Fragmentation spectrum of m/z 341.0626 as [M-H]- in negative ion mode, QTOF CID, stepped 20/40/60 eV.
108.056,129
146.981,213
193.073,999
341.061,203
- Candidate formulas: C14H13ClF2N4O2 (+1.1 ppm), C19H16Cl2N2 (+2.4 ppm), C14H10N6O5 (-4.1 ppm), C13H23ClO4S2 (-8.0 ppm); 112 CHNOPSFCl formulas within 10 ppm
- Chemical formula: C14H13ClF2N4O2
- Which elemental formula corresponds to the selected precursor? C14H12ClF2N4O2-
- SMILES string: O=C(NCC1CCC(c2ncn[nH]2)O1)c1c(F)ccc(F)c1Cl
- Identity: 2-chloro-3,6-difluoro-N-{[(2R,5S)-5-(1H-1,2,4-triazol-5-yl)oxolan-2-yl]methyl}benzamide
